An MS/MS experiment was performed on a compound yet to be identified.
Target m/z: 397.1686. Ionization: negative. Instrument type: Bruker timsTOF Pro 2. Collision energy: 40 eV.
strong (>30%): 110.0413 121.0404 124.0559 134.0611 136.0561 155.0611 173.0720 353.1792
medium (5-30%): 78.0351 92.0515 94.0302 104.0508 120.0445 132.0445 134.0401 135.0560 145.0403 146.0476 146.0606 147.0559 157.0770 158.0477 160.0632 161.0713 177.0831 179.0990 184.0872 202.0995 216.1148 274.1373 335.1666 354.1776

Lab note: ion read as [M-H]-, so M = 397.1686 + 1.0073 = 398.1759 Da.
Formula: C21H23FN4O3, +1.1 ppm, RDBE 12 (one of 102 candidates at 10 ppm).
Breaking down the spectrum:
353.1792 C20H22FN4O-, loss of carbon dioxide (CO2)
173.0720 C10H9N2O-, loss of C11H13FN2O2
155.0611 C10H7N2-, loss of C11H15FN2O3
136.0561 C8H7FN-, loss of C13H15N3O3
134.0611 C8H8NO-, loss of C13H14FN3O2
124.0559 C7H7FN-, loss of C14H15N3O3
121.0404 C6H5N2O-, loss of C15H17FN2O2
120.0445 C7H6NO-, loss of C14H16FN3O2
110.0413 C6H5FN-, loss of C15H17N3O3
The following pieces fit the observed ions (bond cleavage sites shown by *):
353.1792 *c1ccc(C(=O)NC2(CN3CCN(c4ccc(F)cc4)CC3)CC2)nc1
173.0720 *CC1(NC(=O)c2ccc(*)cn2)CC1
121.0404 *NC(=O)c1ccc(*)cn1
110.0413 *N(*)c1ccc(F)cc1
Formula C21H23FN4O3 - structure O=C(O)c1ccc(C(=O)NC2(CN3CCN(c4ccc(F)cc4)CC3)CC2)nc1.
